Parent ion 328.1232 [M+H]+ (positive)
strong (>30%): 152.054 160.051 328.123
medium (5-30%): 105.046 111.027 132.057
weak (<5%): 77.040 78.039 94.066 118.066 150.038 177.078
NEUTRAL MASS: 327.1154
FORMULA: C16H17N5OS
SMILES: Cc1ccn2ncc(C(=O)NC3CCCc4nc(C)sc43)c2n1
NAME: 5-methyl-N-(2-methyl-4,5,6,7-tetrahydro-1,3-benzothiazol-7-yl)pyrazolo[1,5-a]pyrimidine-3-carboxamide
INSTRUMENT: Bruker timsTOF Pro 2
COLLISION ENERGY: 20/40/60 eV combined
CCS: 178.2
